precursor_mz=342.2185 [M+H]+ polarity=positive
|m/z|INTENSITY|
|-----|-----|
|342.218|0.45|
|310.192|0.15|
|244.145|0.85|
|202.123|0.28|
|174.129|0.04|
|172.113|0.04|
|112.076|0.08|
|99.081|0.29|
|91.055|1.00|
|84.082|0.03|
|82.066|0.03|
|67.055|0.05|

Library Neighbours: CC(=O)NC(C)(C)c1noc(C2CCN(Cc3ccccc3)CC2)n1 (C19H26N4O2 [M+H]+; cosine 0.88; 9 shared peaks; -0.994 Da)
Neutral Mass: 341.2103
Candidate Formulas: C12H29ClFN7O (+1.8 ppm), C20H27N3O2 (+2.6 ppm), C10H28FN9OS (-2.7 ppm), C25H27N (-9.2 ppm); 29 CHNOPSFCl formulas within 10 ppm
Formula: C20H27N3O2
Precursor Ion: C20H28N3O2+
Fragments: 310.192 C19H24N3O+, 244.145 C14H18N3O+, 174.129 C12H16N+, 172.113 C12H14N+, 99.081 C6H11O+, 91.055 C7H7+, 82.066 C5H8N+, 67.055 C5H7+
Diagnostic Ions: 91.055 = benzyl/tropylium; 84.082 = tetrahydropyridinium (piperidine type)
Smiles: c1cccc(CN2CCC(c3nc(C4(OC)CCCC4)no3)CC2)c1
Instrument: Bruker timsTOF Pro 2
Collision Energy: stepped 20/40/60 eV
Ccs: 178.8
